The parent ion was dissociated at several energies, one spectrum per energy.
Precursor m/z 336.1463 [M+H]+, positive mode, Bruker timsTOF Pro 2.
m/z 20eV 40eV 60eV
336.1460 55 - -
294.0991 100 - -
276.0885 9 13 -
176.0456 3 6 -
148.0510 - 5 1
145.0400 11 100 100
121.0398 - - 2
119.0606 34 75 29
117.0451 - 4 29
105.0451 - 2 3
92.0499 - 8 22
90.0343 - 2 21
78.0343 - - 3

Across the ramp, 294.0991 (C15H12N5O2+) is the base peak at the low end and 145.0400 (C8H5N2O+) at the high end.
formula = C18H17N5O2
smiles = CC(C)n1nc(-c2ccco2)cc1NC(=O)c1cnn2ccccc12
name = N-[3-(furan-2-yl)-1-(propan-2-yl)-1H-pyrazol-5-yl]pyrazolo[1,5-a]pyridine-3-carboxamide
